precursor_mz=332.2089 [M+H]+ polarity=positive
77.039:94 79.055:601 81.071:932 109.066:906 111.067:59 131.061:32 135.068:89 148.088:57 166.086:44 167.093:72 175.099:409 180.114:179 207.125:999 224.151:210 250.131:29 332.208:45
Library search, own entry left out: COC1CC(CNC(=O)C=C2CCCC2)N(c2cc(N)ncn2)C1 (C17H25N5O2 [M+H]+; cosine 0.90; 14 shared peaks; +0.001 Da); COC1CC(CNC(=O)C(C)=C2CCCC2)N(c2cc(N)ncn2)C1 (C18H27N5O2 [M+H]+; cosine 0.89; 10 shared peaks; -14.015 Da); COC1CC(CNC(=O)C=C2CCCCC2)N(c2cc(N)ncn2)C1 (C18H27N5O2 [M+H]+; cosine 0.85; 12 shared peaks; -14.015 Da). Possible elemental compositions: C17H25N5O2 (+2.4 ppm), C14H26F5N3 (-9.3 ppm), C22H25N3 (-9.7 ppm); 17 CHNOPSFCl formulas within 10 ppm. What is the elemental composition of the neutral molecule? C17H25N5O2. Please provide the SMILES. COC1CC(CNC(=O)C(C)=C2CCC2)N(c2cc(N)ncn2)C1. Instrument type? Bruker timsTOF Pro 2. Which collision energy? 40 eV. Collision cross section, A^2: 186.0.
